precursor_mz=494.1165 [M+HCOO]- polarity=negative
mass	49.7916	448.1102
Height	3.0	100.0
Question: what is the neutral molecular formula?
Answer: C21H24ClN3O4S
Question: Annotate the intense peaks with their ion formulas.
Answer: 448.1102 C21H23ClN3O4S-
Question: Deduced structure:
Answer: CCN(CC)S(=O)(=O)c1ccc(C(=O)NC2CC(=O)N(c3ccc(Cl)cc3)C2)cc1
Question: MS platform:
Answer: Orbitrap ID-X
Question: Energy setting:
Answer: 15% (normalized)
